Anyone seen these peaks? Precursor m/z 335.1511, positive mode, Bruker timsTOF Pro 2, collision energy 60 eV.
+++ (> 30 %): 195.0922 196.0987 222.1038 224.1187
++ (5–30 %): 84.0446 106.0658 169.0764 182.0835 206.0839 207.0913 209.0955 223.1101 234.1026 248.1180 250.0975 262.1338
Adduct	[M+H]+
Formula	C19H18N4O2
Smiles	Cn1c(-c2cccc(NC(=O)C3CCC(=O)N3)c2)nc2ccccc21
